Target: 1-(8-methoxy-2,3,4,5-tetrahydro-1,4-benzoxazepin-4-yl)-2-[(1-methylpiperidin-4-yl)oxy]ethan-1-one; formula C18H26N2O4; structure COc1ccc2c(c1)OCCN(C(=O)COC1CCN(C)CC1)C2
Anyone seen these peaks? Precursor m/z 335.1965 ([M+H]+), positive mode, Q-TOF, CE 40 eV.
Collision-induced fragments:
MZ	int	label
70.0654	13	C4H8N+
96.0810	14	C6H10N+
98.0967	100	C6H12N+
102.0553	16	C4H8NO2+
137.0605	7	C8H9O2+
163.0761	2	C10H11O2+
238.1068	4	C12H16NO4+
335.1958	9	C18H27N2O4+
